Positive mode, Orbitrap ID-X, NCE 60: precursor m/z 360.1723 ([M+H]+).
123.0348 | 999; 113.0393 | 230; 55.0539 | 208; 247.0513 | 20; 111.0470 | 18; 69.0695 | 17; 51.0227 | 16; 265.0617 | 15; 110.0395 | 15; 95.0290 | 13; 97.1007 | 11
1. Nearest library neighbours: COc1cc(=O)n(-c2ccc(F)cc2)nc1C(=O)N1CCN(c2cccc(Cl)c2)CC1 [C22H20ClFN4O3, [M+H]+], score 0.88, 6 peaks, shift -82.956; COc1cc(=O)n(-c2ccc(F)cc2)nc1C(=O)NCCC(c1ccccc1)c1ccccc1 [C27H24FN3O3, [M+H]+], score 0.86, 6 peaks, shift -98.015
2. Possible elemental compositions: C13H30ClN3O4S (+1.3 ppm), C19H22FN3O3 (+1.4 ppm), C15H21N9S (+2.7 ppm), C13H23FN7O2P (+4.3 ppm); 32 CHNOPSFCl formulas within 5 ppm
3. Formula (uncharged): C19H22FN3O3
4. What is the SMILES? COc1cc(=O)n(-c2ccc(F)cc2)nc1C(=O)NC1CCCCCC1
